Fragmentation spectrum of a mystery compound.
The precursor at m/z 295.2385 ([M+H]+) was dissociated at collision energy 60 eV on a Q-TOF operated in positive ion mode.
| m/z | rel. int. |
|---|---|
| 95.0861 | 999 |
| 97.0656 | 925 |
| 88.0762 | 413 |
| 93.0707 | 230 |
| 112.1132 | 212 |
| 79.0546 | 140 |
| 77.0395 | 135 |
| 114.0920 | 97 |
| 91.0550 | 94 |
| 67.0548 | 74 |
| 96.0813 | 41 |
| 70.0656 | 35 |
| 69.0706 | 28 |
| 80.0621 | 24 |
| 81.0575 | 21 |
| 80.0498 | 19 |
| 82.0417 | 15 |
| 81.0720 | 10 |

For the [M+H]+ case the neutral comes to 295.2385 - 1.0073 = 294.2312 Da.
Exam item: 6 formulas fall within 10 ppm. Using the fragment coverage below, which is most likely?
C10H30N8S -0.6 ppm, 23%
C17H30N2O2 +1.7 ppm, 100%
C14H31FN2O3 -2.2 ppm, 25%
C10H27FN8O +6.9 ppm, 37%
Fragment-based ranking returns C17H30N2O2; error = +1.7 ppm, RDBE = 4.
What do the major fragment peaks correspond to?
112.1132 C7H14N+, loss of C10H17NO2
97.0656 C6H9O+, loss of C11H22N2O
95.0861 C7H11+, loss of C10H20N2O2
93.0707 C7H9+, loss of C10H22N2O2
88.0762 C4H10NO+, loss of C13H21NO
Interpreted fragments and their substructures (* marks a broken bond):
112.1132 *NCC1(*)CCCCC1
97.0656 *C(=O)C1CC1(C)C
95.0861 *CC1(*)CCCCC1
93.0707 *CC1(*)CCCCC1
Annotation: CC1(C)CC1C(=O)NCC1(N2CCOCC2)CCCCC1, C17H30N2O2
